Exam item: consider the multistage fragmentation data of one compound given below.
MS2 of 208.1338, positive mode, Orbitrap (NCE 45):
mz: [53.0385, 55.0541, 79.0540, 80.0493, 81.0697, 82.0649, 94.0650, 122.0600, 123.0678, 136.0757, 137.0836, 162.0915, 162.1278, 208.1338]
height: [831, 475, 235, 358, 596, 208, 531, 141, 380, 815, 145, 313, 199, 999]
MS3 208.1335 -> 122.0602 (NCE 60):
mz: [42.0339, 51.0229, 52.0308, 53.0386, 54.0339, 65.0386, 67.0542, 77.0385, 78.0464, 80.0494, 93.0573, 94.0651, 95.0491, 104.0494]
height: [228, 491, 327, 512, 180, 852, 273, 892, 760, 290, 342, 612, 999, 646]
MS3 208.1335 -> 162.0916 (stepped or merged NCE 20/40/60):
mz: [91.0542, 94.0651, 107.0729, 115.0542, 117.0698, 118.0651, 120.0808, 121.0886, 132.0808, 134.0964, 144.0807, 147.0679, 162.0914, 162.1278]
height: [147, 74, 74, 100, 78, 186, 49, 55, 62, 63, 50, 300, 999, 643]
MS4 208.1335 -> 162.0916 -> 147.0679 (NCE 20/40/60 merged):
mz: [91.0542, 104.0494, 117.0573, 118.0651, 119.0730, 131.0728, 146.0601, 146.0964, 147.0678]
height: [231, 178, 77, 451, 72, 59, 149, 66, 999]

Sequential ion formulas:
C12H18NO2+ -(C5H10O)-> C7H8NO+
C12H18NO2+ -(C2H6O)-> C10H12NO+ -(CH3)-> C9H9NO+
{"adduct": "[M+H]+", "formula": "C12H17NO2", "class": "Pyridines and derivatives / Hydropyridines", "name": "Ciclopirox", "smiles": "Cc1cc(C2CCCCC2)n(O)c(=O)c1"}
